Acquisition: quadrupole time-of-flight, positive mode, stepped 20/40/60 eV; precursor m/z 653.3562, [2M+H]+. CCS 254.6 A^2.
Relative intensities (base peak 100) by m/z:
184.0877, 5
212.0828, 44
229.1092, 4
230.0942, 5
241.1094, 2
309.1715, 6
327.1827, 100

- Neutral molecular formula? C18H22N4O2
- What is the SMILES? Cc1ccc(Nc2cccc(C(=O)NCC(O)C3CCC3)c2)nn1
